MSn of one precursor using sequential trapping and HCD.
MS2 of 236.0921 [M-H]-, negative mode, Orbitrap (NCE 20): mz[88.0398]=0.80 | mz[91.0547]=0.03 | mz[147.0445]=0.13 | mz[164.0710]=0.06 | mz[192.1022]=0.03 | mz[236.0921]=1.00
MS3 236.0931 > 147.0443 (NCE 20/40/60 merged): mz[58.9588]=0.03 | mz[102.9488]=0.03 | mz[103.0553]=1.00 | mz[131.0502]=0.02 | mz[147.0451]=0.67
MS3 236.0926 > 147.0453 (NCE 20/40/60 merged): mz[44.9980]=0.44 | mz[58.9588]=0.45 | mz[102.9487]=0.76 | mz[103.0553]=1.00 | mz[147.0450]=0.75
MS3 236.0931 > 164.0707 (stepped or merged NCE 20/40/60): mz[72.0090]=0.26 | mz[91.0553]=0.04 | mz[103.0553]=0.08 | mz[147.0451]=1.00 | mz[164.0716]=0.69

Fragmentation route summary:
C12H14NO4- -(C3H7NO2)-> C9H7O2-
C12H14NO4- -(C3H7NO2)-> C9H7O2-
C12H14NO4- -(C3H4O2)-> C9H10NO2-
Q: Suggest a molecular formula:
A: C12H15NO4
Q: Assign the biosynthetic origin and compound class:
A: Amino acids and Peptides > Small peptides
Q: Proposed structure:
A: CC(O)C(=O)NC(Cc1ccccc1)C(=O)O
Q: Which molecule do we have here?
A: N-lactoyl-phenylalanine
Q: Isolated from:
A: Mus musculus, Homo sapiens, Equus ferus and 1 more
